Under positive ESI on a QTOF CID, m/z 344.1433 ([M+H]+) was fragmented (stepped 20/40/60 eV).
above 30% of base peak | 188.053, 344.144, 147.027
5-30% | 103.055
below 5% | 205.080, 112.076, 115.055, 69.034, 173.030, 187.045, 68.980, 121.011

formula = C18H21N3O2S
smiles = O=C1CC(C)CC(C(=O)NCc2cccc(-c3csc(C)n3)c2)N1
name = (2S,4S)-4-methyl-N-{[3-(2-methyl-1,3-thiazol-4-yl)phenyl]methyl}-6-oxopiperidine-2-carboxamide
